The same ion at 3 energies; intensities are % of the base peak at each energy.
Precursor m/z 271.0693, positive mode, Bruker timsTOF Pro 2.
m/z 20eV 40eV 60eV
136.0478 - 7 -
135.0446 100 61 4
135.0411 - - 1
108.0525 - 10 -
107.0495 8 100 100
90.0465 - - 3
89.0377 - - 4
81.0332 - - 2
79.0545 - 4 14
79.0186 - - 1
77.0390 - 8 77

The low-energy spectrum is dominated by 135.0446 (C8H7O2+), the high-energy spectrum by 107.0495 (C7H7O+).
adduct: [M+H]+
formula: C12H9F3N2O2
smiles: O=C(O)c1ccc(Cn2ccc(C(F)(F)F)n2)cc1
